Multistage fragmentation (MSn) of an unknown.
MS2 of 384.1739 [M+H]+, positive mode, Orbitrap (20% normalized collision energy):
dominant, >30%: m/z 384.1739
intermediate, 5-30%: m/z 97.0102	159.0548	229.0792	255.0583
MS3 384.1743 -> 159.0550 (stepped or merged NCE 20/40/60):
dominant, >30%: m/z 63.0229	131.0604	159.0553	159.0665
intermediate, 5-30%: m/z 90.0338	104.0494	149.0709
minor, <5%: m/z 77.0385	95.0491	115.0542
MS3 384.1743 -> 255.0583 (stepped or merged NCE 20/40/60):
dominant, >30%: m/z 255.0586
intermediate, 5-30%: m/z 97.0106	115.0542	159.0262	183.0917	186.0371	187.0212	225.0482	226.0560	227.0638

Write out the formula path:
C21H26N3O2S+ -(C12H19NOS)-> C9H7N2O+
C21H26N3O2S+ -(C7H15NO)-> C14H11N2OS+
{"formula": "C21H25N3O2S", "smiles": "c1c(C(=O)NC(C)C2CCCCO2)ccc2c1nc(C)n2Cc1ccsc1"}
